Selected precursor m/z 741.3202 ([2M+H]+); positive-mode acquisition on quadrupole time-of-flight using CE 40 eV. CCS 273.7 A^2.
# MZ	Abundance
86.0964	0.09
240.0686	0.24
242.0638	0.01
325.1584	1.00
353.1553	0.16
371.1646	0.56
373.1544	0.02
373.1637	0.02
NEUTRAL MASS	370.1562
FORMULA	C17H26N2O5S
FRAGMENTS	325.1584 C16H25N2O3S+; 240.0686 C11H14NO3S+; 86.0964 C5H12N+
GROUPS	carboxylic acid, amide, sulfonamide, benzene ring
SMILES	C(C)(C)(C)C(NC(=O)c1ccc(S(=O)(=O)N(CC)CC)cc1)C(=O)O
